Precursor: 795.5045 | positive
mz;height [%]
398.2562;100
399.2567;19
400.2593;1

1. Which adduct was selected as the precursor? [2M+H]+
2. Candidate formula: C22H31N5O2
3. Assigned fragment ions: 398.2562 C22H32N5O2+
4. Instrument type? Bruker timsTOF Pro 2
5. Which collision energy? 20 eV
6. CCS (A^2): 285.7
